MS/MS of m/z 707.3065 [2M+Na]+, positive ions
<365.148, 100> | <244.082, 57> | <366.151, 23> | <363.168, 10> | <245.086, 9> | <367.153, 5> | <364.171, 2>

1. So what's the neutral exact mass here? 342.1580
2. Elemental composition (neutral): C19H22N2O4
3. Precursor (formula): C38H44N4NaO8+
4. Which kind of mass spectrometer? Bruker timsTOF Pro 2
5. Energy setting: stepped 20/40/60 eV
6. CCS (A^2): 255.1
